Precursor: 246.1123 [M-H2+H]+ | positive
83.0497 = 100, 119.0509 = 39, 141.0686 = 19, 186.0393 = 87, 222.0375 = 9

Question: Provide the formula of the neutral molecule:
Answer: C14H17NO3
Question: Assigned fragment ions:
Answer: 119.0509 C8H7O+; 83.0497 C5H7O+
Question: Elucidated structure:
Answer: O=C(C1CCCO1)N1CCOc2ccccc2C1
Question: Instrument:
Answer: Bruker timsTOF Pro 2
Question: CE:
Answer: 40 eV
Question: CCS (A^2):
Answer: 156.6
